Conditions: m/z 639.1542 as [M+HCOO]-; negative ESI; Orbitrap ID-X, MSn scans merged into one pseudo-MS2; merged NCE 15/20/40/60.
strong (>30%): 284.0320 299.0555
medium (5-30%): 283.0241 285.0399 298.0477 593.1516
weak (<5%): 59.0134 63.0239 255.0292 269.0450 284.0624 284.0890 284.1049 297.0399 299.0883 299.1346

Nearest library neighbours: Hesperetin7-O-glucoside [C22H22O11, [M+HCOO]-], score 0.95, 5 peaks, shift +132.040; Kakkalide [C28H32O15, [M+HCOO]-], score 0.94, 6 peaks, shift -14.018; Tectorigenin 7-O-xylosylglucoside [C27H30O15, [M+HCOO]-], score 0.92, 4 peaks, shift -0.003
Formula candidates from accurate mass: C18H37F2O15PS (+0.2 ppm), C28H32Cl2F4O5 (-0.5 ppm), C24H32F6O6S2 (+2.6 ppm), C28H27F4N2O6P (+2.9 ppm), C27H30O15 (-4.2 ppm); 450 CHNOPSFCl formulas within 5 ppm
Which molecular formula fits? C27H30O15
Annotate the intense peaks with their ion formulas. 593.1516 C27H29O15-; 299.0555 C16H11O6-; 298.0477 C16H10O6-; 297.0399 C16H9O6-; 285.0399 C15H9O6-; 284.0320 C15H8O6-; 283.0241 C15H7O6-; 255.0292 C14H7O5-
Which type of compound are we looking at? Phenylpropanoids and polyketides / Flavonoids
Biosynthetic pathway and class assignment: Shikimates and Phenylpropanoids; Flavonoids
Substance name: 3'-Methoxyapiin
Putative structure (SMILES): COc1cc(-c2cc(=O)c3c(O)cc(OC4OC(CO)C(O)C(O)C4OC4OCC(O)(CO)C4O)cc3o2)ccc1O
Found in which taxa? Apium graveolens
